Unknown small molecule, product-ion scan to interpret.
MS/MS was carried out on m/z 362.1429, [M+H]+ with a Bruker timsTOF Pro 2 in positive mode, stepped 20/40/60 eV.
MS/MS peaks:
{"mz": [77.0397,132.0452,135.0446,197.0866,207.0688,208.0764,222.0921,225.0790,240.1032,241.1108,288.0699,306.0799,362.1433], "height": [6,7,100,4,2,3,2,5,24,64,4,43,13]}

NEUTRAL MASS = 361.1348
PRECURSOR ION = C19H24NO4S+
FRAGMENTS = 306.0799 C15H16NO4S+; 241.1108 C15H15NO2+; 240.1032 C15H14NO2+; 135.0446 C8H7O2+; 132.0452 C8H6NO+
NEUTRAL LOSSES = C4H8 (butene) to 306.0799
DIAGNOSTIC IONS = 135.0446 = methylenedioxybenzyl or methoxybenzoyl; 77.0397 = phenyl
FORMULA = C19H23NO4S
RDBE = 9
GROUPS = amide; sulfone; methoxy; benzene ring
SMILES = COc1ccccc1C(=O)Nc1cccc(CS(=O)(=O)C(C)(C)C)c1
NAME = 2-methoxy-N-{3-[(2-methylpropane-2-sulfonyl)methyl]phenyl}benzamide
